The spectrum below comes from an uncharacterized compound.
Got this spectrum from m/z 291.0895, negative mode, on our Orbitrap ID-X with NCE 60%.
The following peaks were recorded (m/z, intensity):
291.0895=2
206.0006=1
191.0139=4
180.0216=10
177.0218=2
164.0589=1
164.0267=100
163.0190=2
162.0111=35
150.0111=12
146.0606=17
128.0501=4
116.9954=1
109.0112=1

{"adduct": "[M-H]-", "neutral_mass": "292.0979", "precursor_ion": "C15H16ClN2O2-", "fragments": "164.0267 C9H7ClN-; 162.0111 C9H5ClN-; 150.0111 C8H5ClN-; 128.0501 C9H6N-", "formula": "C15H17ClN2O2", "rdbe": "8", "groups": "amide, benzene ring, indole, aryl chloride", "smiles": "O=C(Cc1c[nH]c2cc(Cl)ccc12)NCC1CCOC1"}
